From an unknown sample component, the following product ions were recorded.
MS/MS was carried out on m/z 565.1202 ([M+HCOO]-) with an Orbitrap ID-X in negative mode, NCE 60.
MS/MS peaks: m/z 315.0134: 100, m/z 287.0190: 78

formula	C24H24O13
np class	Shikimates and Phenylpropanoids > Flavonoids > Flavonols
smiles	COc1c(O)cc(-c2oc3cc(O)cc(O)c3c(=O)c2OC2OC(C)C(OC(C)=O)C(O)C2O)cc1O
